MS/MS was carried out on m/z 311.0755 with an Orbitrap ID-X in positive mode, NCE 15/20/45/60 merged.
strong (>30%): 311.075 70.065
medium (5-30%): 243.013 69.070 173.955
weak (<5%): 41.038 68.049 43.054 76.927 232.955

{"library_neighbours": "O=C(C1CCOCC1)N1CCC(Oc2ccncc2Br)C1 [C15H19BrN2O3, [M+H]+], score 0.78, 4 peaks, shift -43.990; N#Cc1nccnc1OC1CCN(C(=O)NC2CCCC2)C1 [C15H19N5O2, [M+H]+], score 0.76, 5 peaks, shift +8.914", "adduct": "[M+H]+", "neutral_mass": "310.0681", "formula": "C14H19BrN2O", "smiles": "Brc1cnccc1OC1CCN(C2CCCC2)C1"}
